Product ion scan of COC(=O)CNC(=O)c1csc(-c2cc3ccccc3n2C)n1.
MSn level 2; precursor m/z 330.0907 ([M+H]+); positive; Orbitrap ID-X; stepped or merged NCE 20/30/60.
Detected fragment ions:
130.0648 80 C9H8N+
156.0678 57
160.0211 56
162.0368 802
169.0757 553
186.0368 58
213.0480 210 C12H9N2S+
259.0532 999
270.0691 387 C14H12N3OS+
284.0852 60 C15H14N3OS+
298.0644 48 C15H12N3O2S+
330.0904 337 C16H16N3O3S+
